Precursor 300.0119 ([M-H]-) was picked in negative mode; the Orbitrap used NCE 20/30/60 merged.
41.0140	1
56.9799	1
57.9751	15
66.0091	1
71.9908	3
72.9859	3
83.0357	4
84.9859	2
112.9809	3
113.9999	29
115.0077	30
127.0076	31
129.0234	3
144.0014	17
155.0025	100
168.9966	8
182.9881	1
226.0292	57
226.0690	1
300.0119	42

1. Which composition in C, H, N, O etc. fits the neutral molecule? C10H9ClFN5OS
2. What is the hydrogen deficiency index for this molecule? 8
3. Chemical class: Anilides
4. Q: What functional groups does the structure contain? amide, thioether, benzene ring, aryl fluoride, aryl chloride
5. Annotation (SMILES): Nc1nc(SCC(=O)Nc2ccc(F)c(Cl)c2)n[nH]1
